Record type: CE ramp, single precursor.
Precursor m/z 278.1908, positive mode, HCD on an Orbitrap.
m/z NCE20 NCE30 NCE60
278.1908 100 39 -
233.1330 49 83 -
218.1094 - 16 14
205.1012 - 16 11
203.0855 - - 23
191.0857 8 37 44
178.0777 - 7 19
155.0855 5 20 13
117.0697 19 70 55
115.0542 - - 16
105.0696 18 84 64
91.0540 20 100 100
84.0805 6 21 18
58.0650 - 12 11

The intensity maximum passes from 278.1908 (C20H24N+) at low energy to 91.0540 (C7H7+) at high energy.
Precursor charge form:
[M+H]+
Which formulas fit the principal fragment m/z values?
233.1330 C18H17+, 218.1094 C17H14+, 205.1012 C16H13+, 203.0855 C16H11+, 191.0857 C15H11+, 178.0777 C14H10+, 155.0855 C12H11+, 117.0697 C9H9+
Molecular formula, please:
C20H23N
Known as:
amitriptyline
Propose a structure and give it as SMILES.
CN(C)CCC=C1c2ccccc2CCc2ccccc21
